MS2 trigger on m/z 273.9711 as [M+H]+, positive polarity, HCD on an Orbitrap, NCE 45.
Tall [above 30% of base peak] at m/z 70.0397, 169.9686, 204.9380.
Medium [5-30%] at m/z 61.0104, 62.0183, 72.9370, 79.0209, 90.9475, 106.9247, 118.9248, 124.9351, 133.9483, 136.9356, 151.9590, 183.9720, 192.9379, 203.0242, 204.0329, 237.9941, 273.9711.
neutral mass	272.9627
precursor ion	C10H7Cl3N3+
fragments	237.9941 C10H6Cl2N3+, 204.9380 C8H4Cl3+, 204.0329 C10H7ClN3+, 203.0242 C10H6ClN3+, 169.9686 C8H4Cl2+, 70.0397 C2H4N3+
neutral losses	ClH (hydrogen chloride) to 237.9941
formula	C10H6Cl3N3
rdbe	8
class	Halobenzenes
groups	benzene ring; aryl chloride
smiles	ClC(=Cn1cncn1)c1ccc(Cl)cc1Cl
name	Loreclezole
